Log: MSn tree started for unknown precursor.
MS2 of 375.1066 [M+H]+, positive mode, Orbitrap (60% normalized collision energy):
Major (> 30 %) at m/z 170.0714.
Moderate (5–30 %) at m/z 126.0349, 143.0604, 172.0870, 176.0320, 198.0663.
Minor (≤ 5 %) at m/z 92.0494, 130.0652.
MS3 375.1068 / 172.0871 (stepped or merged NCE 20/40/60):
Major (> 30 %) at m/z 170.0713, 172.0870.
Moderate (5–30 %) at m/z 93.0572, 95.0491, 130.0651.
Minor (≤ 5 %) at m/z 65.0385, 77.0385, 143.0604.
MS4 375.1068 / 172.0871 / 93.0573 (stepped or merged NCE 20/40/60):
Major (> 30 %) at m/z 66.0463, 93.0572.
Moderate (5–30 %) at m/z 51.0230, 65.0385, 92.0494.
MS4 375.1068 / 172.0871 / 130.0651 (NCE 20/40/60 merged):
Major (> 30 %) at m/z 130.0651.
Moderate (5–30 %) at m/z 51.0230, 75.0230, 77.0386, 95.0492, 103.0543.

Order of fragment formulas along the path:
C18H14F3N4O2+, minus C8H4F3NO2 gives C10H10N3+, minus C4H3N2 gives C6H7N+
C18H14F3N4O2+, minus C8H4F3NO2 gives C10H10N3+, minus CH2N2 gives C9H8N+
What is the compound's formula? C18H13F3N4O2. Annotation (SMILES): O=C(Nc1ccc(OC(F)F)cc1F)c1cccc(Nc2ncccn2)c1.
